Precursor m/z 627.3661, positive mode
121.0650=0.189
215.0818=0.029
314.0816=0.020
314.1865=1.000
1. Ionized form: [2M+H]+
2. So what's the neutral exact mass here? 313.1790
3. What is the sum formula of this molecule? C18H23N3O2
4. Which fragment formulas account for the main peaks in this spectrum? 314.1865 C18H24N3O2+, 121.0650 C8H9O+
5. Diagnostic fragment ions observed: 121.0650 = methoxybenzyl
6. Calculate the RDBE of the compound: 9
7. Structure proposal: c1(C(=O)N2CC(C)(CC)C2)cnn(Cc2ccc(OC)cc2)c1
8. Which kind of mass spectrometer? Bruker timsTOF Pro 2
9. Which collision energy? 20/40/60 eV combined
10. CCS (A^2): 249.7
